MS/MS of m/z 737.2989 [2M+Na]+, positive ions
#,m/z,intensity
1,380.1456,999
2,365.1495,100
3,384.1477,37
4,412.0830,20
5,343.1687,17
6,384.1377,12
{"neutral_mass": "357.1552", "formula": "C18H22F3NO3", "rdbe": "7", "instrument": "Bruker timsTOF Pro 2", "collision_energy": "40 eV", "ccs": "262.1"}
